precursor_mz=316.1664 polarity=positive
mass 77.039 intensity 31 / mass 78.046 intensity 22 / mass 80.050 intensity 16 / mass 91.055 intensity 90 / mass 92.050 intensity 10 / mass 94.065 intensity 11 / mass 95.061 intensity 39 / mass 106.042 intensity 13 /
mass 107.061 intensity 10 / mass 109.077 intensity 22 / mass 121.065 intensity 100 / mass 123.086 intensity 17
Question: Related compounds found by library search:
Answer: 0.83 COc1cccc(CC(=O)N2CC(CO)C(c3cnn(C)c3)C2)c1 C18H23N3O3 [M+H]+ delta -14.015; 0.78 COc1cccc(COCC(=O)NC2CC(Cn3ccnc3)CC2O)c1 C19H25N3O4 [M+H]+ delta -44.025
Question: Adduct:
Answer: [M+H]+
Question: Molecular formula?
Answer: C17H21N3O3
Question: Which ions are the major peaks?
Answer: 121.065 C8H9O+; 95.061 C5H7N2+; 91.055 C7H7+; 78.046 C6H6+; 77.039 C6H5+
Question: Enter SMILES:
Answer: COc1cccc(CC(=O)NC2CCOC2c2cnn(C)c2)c1
Question: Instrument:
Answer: Bruker timsTOF Pro 2
Question: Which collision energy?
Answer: 60 eV
Question: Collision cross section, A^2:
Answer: 173.0
